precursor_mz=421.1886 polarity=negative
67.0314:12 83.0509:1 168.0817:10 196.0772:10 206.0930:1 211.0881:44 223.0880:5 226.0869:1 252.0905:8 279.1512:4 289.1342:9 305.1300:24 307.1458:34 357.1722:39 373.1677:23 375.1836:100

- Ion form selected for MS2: [M+HCOO]-
- Give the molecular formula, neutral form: C22H24N4O2
- Which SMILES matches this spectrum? O=C(NC1CC(Cn2ccnc2)CC1O)c1cccc(Nc2ccccc2)c1
- Instrument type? Bruker timsTOF Pro 2
- CE: 40 eV
- Collision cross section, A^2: 209.0
